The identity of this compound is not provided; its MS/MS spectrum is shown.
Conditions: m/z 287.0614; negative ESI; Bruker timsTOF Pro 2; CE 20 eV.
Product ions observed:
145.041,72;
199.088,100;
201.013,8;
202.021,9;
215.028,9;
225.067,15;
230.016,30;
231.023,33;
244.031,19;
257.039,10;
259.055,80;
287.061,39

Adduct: [M-H]-
Formula: C13H12N4O2S
Smiles: CCc1nnsc1C(=O)N1CC(=O)Nc2ccccc21
